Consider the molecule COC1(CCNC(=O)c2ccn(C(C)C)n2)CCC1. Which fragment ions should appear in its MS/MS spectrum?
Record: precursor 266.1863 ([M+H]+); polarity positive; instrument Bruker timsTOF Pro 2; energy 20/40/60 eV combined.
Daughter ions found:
pk 77.0389 2, pk 79.0545 8, pk 81.0702 9, pk 95.0242 78, pk 137.0713 100, pk 154.0981 45, pk 166.0981 24, pk 234.1608 29.
CCS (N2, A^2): 165.0
